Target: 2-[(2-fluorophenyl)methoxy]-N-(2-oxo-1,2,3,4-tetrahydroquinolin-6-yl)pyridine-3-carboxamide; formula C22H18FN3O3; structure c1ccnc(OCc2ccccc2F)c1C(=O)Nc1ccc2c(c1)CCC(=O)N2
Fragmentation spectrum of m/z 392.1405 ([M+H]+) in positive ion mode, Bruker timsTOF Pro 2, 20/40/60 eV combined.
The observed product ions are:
83.0294[0.04]
109.0456[1.00] C7H6F+
122.0243[0.05]
162.0792[0.04] C9H10N2O+
189.0664[0.08] C10H9N2O2+
230.0615[0.65] C13H9FNO2+
283.0941[0.03]
374.1297[0.12] C22H17FN3O2+
392.1406[0.28] C22H19FN3O3+
